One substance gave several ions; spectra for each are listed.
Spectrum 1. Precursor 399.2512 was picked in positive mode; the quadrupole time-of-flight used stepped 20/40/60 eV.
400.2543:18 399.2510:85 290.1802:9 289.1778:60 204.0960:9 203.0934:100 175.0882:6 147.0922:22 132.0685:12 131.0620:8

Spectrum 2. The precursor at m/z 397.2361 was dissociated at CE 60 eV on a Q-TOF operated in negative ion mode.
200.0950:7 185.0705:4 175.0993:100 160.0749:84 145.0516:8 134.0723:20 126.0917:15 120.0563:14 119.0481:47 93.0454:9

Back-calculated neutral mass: 398.2439 from 399.2512 as [M+H]+; 398.2434 from 397.2361 as [M-H]-.
Question: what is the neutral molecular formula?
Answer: C21H30N6O2
Question: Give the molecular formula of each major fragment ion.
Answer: from the [M+H]+ precursor, 289.1778 C14H21N6O+, 203.0934 C10H11N4O+, 175.0882 C10H11N2O+, 147.0922 C9H11N2+, 132.0685 C8H8N2+
Question: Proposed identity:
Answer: N-(1-cyclohexanecarbonylpyrrolidin-3-yl)-1',3',5'-trimethyl-1H,1'H-[3,4'-bipyrazole]-5-carboxamide
Question: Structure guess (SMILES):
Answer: n1(C)nc(C)c(-c2cc(C(=O)NC3CCN(C(=O)C4CCCCC4)C3)[nH]n2)c1C
